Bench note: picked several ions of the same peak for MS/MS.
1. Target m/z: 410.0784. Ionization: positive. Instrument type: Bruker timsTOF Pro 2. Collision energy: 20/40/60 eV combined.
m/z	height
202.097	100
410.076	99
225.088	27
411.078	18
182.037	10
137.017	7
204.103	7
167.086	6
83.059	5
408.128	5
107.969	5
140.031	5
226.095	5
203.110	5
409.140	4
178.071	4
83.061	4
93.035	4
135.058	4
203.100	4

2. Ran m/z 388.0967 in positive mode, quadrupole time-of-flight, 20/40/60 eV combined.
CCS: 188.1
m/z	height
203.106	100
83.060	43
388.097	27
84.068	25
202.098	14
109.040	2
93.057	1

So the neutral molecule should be 387.0892 from 410.0784 as [M+Na]+; 387.0894 from 388.0967 as [M+H]+.
{"formula": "C18H17N3O5S", "fragments": "from the [M+H]+ precursor, 202.098 C11H12N3O+, 84.068 C4H8N2+, 83.060 C4H7N2+", "smiles": "Cc1c(NS(=O)(=O)c2ccc(C(=O)O)cc2)c(=O)n(-c2ccccc2)n1C"}
